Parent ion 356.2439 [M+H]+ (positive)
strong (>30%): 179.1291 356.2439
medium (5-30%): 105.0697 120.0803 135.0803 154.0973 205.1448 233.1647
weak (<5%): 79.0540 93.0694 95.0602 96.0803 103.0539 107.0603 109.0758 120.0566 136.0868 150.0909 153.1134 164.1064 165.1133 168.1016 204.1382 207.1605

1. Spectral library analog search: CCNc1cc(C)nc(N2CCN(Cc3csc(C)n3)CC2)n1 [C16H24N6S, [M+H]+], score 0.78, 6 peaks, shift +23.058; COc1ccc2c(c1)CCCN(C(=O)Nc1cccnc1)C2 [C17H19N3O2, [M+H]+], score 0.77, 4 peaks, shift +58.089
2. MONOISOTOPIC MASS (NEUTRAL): 355.2372
3. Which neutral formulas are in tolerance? C12H33N7O3S (+0.2 ppm), C20H29N5O (-1.7 ppm), C12H31ClFN9 (-2.5 ppm), C14H34ClN5O3 (+4.5 ppm), C17H30FN5O2 (-4.9 ppm); 10 CHNOPSFCl formulas within 5 ppm
4. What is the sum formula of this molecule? C20H29N5O
5. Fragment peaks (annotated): 207.1605 C11H19N4+, 205.1448 C11H17N4+, 179.1291 C9H15N4+, 135.0803 C9H11O+, 120.0803 C8H10N+, 105.0697 C8H9+
6. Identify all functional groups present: methoxy, tertiary amine, benzene ring, piperazine, pyrimidine
7. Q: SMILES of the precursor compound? COc1ccc(CCN2CCN(c3nc(C)cc(N(C)C)n3)CC2)cc1
8. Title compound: 2-{4-[2-(4-methoxyphenyl)ethyl]piperazin-1-yl}-N,N,6-trimethylpyrimidin-4-amine
9. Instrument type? Orbitrap ID-X
10. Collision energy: stepped or merged NCE 20/30/60
